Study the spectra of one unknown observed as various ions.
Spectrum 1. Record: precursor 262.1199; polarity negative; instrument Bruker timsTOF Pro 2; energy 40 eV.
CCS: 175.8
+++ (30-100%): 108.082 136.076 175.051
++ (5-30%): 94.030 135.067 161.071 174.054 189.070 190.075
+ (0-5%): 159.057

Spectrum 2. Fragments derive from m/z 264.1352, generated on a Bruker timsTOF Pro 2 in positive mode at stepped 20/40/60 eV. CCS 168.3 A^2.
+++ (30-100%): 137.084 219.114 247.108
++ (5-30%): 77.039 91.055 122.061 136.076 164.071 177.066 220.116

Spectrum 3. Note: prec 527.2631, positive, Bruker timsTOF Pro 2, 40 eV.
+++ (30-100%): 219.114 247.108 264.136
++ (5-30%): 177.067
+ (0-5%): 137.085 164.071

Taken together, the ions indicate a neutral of 263.1272 from 262.1199 as [M-H]-, 263.1279 from 264.1352 as [M+H]+, 263.1279 from 527.2631 as [2M+H]+.
MolecularFormula: C13H17N3O3
Fragment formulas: from the [M+H]+ precursor, 247.108 C13H15N2O3+, 219.114 C12H15N2O2+, 177.066 C9H9N2O2+, 164.071 C9H10NO2+, 137.084 C8H11NO+
In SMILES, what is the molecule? CC(C)c1cc(C(=O)NC2(C(N)=O)CC2)cc(O)n1
